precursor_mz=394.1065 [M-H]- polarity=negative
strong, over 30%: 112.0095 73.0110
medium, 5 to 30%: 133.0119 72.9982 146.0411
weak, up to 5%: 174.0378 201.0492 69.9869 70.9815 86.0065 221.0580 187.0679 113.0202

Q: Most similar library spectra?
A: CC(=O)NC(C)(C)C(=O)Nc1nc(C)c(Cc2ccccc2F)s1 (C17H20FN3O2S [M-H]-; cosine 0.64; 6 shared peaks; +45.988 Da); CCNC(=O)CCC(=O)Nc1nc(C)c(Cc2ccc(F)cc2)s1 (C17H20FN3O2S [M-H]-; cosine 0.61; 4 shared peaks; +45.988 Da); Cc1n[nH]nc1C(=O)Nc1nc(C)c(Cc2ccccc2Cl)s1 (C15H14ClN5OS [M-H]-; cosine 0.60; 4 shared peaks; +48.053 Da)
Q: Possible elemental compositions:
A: C18H22FN3O2S2 (+0.1 ppm), C20H17F4NO3 (-1.7 ppm), C20H20F3NO2S (-7.4 ppm); 154 CHNOPSFCl formulas within 10 ppm
Q: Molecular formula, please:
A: C18H22FN3O2S2
Q: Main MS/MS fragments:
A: 112.0095 C4H4N2S-; 73.0110 C3H5S-; 72.9982 C2H3NS-
Q: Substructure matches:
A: urea, benzene ring, thiazole, aryl fluoride
Q: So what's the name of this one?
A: N-{5-[(2-fluorophenyl)methyl]-4-methyl-1,3-thiazol-2-yl}-6-methyl-1-oxo-1lambda4,4-thiazepane-4-carboxamide
Q: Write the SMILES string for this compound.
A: Fc1ccccc1Cc1sc(NC(=O)N2CCS(=O)CC(C)C2)nc1C
Q: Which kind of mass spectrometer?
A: Bruker timsTOF Pro 2
Q: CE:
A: 60 eV
Q: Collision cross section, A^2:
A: 211.4
